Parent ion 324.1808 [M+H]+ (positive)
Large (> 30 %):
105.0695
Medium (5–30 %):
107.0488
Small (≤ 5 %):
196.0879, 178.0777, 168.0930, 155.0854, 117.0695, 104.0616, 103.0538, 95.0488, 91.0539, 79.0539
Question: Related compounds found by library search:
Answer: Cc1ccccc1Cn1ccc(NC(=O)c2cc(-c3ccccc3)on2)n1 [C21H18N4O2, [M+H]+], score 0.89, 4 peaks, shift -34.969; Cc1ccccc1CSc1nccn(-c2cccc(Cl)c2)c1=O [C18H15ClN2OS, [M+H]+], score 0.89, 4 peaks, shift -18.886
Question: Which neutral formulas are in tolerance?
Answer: C13H21F4N5 (+0.7 ppm), C18H21N5O (-3.4 ppm), C10H23ClFN9 (-4.3 ppm); 12 CHNOPSFCl formulas within 5 ppm
Question: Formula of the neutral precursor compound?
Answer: C18H21N5O
Question: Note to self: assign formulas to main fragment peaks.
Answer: 107.0488 C7H7O+; 105.0695 C8H9+; 79.0539 C6H7+
Question: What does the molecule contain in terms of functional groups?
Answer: benzene ring
Question: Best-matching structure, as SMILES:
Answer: CCn1nnnc1NCc1cccc(OCc2ccc(C)cc2)c1
Question: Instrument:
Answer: Orbitrap ID-X
Question: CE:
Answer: 60% (normalized)
